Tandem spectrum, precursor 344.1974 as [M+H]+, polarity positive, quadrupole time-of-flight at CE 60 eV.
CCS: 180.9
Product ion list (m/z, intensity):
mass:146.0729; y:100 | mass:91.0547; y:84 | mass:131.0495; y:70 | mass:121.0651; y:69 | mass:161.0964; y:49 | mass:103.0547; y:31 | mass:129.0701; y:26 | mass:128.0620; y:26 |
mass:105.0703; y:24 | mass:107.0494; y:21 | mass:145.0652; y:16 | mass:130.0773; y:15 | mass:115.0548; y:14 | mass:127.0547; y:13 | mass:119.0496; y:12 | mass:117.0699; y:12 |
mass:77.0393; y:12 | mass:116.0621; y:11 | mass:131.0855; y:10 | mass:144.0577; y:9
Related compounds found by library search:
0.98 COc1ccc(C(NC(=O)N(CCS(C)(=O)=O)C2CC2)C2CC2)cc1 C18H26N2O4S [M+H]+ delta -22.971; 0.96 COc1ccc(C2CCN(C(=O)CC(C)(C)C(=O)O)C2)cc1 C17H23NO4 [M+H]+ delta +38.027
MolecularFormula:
C19H25N3O3
Which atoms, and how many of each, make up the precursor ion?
C19H26N3O3+
Which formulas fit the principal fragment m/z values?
146.0729 C8H8N3+, 131.0495 C9H7O+, 91.0547 C7H7+
Loss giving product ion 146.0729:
C11H18O3
Substructure-indicative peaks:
121.0651 = methoxybenzyl; 107.0494 = hydroxybenzyl; 91.0547 = benzyl/tropylium
SMILES:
COc1ccc2c(c1)CC(NCC1CCC(c3nc(C)no3)O1)CC2
